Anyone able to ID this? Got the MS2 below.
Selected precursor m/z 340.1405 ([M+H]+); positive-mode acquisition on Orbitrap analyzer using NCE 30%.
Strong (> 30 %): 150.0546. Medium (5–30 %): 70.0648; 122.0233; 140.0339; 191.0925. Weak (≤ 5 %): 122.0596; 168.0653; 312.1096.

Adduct [M+H]+ -> M = 340.1405 - 1.0073 = 339.1332 Da
A 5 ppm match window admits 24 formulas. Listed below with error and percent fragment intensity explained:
C17H17N5O3 +0.2 ppm, 100%
C12H18ClN9O +2.8 ppm, 100%
C14H18FN5O4 -3.1 ppm, 100%
C15H22N3O4P -4.6 ppm, 96%
Fragment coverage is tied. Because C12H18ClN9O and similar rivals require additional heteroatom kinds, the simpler C17H17N5O3 is chosen (+0.2 ppm; RDBE 12).
Product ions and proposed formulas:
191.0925 C9H11N4O+, loss of C8H7NO2
150.0546 C8H8NO2+, loss of C9H10N4O
122.0596 C7H8NO+, loss of C10H10N4O2
122.0233 C6H4NO2+, loss of C11H14N4O
70.0648 C4H8N+, loss of C13H10N4O3; pyrrolinium (proline/pyrrolidine immonium)
It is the C17H17N5O3 compound drawn as CCOc1ncccc1C(=O)N1CCC(Oc2nccnc2C#N)C1.
